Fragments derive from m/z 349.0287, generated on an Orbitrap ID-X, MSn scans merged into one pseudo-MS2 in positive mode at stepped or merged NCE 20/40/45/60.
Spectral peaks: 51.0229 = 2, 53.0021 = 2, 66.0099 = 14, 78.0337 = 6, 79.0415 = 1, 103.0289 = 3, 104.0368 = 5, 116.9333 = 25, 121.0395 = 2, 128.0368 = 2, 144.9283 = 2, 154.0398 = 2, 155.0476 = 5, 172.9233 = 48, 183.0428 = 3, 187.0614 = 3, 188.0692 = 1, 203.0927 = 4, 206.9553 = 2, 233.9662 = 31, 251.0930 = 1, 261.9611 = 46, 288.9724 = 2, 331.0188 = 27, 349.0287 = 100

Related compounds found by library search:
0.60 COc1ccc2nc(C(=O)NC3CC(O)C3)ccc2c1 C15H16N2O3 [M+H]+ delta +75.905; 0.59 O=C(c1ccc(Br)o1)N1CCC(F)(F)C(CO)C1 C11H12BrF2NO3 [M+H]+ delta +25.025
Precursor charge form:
[M+H]+
Which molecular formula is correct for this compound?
C14H13BrN4O2
Which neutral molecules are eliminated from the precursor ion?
H2O (water) to 331.0188
Compute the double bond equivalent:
10
Molecular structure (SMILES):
CC(C)c1nc2c(NC(=O)c3ccc(Br)o3)cccn2n1
Which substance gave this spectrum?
5-BROMO-N-[2-(PROPAN-2-YL)-[1,2,4]TRIAZOLO[1,5-A]PYRIDIN-8-YL]FURAN-2-CARBOXAMIDE
